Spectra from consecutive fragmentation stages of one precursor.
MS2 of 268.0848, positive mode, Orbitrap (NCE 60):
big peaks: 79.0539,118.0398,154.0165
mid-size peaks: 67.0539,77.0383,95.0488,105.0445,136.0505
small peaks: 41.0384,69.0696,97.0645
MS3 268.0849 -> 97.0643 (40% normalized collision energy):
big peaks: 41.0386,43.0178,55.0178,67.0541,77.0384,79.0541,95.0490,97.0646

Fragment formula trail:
C12H15ClN3O2+ -(C6H6ClN3O)-> C6H9O+
Which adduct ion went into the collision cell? [M+H]+. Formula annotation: C12H14ClN3O2. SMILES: OCC1CC(n2ccc3c(Cl)ncnc32)CC1O.
